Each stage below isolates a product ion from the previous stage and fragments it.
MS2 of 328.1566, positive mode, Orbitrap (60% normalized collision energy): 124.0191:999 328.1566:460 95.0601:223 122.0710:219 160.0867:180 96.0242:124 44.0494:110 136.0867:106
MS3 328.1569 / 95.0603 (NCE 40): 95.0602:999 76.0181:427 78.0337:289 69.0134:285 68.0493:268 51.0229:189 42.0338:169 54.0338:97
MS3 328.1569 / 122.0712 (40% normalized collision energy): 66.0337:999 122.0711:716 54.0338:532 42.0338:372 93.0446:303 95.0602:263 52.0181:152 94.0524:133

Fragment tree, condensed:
C17H19FN5O+, minus C12H12FN3O gives C5H7N2+
C17H19FN5O+, minus C11H11FN2O gives C6H8N3+
adduct: [M+H]+
formula: C17H18FN5O
smiles: Cc1cc(N2CC3CN(C(=O)c4ccncc4F)CC3C2)ncn1
